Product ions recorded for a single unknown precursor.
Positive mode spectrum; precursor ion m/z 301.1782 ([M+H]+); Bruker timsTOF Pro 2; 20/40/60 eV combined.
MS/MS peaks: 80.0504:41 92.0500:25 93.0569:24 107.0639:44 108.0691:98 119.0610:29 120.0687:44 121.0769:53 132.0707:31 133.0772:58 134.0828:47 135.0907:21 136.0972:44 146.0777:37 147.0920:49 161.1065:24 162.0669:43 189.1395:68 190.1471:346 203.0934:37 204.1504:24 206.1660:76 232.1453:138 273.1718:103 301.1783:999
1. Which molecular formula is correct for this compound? C15H20N6O
2. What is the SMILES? O=C(NCc1ccnc(N2CCCCCC2)c1)c1c[nH]nn1
3. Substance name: N-{[2-(azepan-1-yl)pyridin-4-yl]methyl}-1H-1,2,3-triazole-4-carboxamide
